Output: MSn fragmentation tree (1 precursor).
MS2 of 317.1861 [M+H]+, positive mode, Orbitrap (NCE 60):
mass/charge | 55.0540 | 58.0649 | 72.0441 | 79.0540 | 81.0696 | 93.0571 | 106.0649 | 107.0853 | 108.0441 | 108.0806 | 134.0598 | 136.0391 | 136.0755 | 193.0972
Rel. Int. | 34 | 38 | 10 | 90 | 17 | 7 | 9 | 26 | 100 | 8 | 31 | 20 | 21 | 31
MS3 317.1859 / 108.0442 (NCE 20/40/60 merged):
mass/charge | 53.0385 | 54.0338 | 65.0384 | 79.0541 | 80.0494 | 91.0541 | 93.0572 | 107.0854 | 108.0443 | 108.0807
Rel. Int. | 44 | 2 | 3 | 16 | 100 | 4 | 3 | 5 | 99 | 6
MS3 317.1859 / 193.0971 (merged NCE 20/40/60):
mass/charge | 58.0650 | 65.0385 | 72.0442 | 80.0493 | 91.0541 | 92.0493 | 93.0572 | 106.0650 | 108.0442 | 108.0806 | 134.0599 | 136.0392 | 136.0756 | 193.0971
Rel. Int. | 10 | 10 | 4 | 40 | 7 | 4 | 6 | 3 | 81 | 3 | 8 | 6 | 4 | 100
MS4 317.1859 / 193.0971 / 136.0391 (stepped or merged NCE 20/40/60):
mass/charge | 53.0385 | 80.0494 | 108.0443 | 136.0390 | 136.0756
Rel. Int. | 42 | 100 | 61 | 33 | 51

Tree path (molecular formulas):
C18H25N2O3+, minus C12H19NO2 gives C6H6NO+
C18H25N2O3+, minus C8H12O gives C10H13N2O2+, minus C3H7N gives C7H6NO2+
{"formula": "C18H24N2O3", "smiles": "CN1CCOc2ccc(NC(=O)CCC3CCCC3)cc2C1=O"}
